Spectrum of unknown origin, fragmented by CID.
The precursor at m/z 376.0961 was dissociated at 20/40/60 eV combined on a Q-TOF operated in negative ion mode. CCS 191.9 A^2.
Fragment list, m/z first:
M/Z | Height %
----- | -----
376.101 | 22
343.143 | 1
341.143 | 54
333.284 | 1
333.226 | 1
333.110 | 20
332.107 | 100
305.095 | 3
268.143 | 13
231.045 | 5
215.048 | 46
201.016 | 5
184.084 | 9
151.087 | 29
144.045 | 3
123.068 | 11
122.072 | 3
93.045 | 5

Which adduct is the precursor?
[M-H]-
So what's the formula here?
C17H19N3O5S
Proposed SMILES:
O=C(O)c1cccc2c1N(S(=O)(=O)c1cnn(C3CCOCC3)c1)CC2
